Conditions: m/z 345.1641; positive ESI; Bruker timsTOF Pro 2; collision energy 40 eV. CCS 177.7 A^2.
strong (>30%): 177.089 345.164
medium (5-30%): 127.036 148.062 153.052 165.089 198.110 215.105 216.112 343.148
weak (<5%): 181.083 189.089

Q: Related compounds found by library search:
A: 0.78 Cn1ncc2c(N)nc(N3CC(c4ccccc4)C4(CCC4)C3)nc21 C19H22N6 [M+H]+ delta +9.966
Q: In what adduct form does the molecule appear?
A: [M+H]+
Q: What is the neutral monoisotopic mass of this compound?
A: 344.1561
Q: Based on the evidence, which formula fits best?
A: C17H18F2N6
Q: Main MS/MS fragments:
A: 177.089 C7H9N6+; 148.062 C6H6N5+; 127.036 C7H5F2+
Q: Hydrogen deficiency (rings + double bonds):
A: 11
Q: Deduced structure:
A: Cn1ncc2c(N)nc(N3CCC(Cc4ccc(F)c(F)c4)C3)nc21
